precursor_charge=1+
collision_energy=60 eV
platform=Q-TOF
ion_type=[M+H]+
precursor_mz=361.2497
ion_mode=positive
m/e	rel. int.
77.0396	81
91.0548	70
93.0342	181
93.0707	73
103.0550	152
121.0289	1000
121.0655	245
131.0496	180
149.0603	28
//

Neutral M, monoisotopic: 360.2413
Formulas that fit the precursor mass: C21H32N2O3 (+3.1 ppm), C19H34F2N2S (+3.7 ppm), C18H34ClFN4 (-8.8 ppm); 20 CHNOPSFCl formulas within 10 ppm
Identify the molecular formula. C21H32N2O3
Peak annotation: 131.0496 C9H7O+; 121.0655 C8H9O+; 121.0289 C7H5O2+; 103.0550 C8H7+; 93.0342 C6H5O+
Proposed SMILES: CCOc1ccccc1C(=O)N1CCN(CC(O)CC2CCCC2)CC1
